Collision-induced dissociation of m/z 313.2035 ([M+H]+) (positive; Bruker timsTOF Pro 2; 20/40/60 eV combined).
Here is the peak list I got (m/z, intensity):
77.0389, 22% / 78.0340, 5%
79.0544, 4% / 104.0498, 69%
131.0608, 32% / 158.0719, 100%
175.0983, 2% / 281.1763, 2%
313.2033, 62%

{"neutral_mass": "312.1950", "precursor_ion": "C18H25N4O+", "formula": "C18H24N4O", "smiles": "COC1CC2CC(NCc3ccc(-n4cncn4)cc3)CC2C1"}
